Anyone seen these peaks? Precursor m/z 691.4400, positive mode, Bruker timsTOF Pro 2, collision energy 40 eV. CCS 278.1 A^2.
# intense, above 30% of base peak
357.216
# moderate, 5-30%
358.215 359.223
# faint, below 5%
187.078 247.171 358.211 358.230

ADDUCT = [2M+Na]+
NEUTRAL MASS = 334.2256
FORMULA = C19H30N2O3
PRECURSOR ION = C38H60N4NaO6+
FRAGMENTS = 357.216 C19H30N2NaO3+
RDBE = 6
SMILES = c1(OCC(C)C)ccc(C(=O)N2CCCC(C(C)N)C2)cc1OC
